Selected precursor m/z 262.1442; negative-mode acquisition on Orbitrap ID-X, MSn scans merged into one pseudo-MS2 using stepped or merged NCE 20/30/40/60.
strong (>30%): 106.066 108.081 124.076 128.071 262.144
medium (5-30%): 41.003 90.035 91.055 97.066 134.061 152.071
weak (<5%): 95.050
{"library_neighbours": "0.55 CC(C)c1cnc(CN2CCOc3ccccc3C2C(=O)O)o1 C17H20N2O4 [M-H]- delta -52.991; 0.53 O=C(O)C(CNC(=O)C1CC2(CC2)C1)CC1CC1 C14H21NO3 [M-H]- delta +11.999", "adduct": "[M-H]-", "formula": "C15H21NO3", "precursor_ion": "C15H20NO3-", "groups": "carboxylic acid; alcohol; secondary amine; benzene ring", "smiles": "O=C(O)C1(NC(CO)Cc2ccccc2)CCCC1"}
